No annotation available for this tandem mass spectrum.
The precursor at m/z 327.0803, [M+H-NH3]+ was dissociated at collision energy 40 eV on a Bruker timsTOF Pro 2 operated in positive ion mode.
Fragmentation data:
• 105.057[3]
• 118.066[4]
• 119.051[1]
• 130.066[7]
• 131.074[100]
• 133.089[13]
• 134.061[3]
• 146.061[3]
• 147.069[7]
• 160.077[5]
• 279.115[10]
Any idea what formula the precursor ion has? C17H15N2O3S+
Major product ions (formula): 160.077 C10H10NO+; 147.069 C9H9NO+; 146.061 C9H8NO+; 133.089 C9H11N+; 131.074 C9H9N+; 130.066 C9H8N+; 118.066 C8H8N+; 105.057 C7H7N+
Which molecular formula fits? C17H17N3O3S
Write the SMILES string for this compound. N#Cc1cccc(OCCN2CCc3cc(S(N)(=O)=O)ccc32)c1
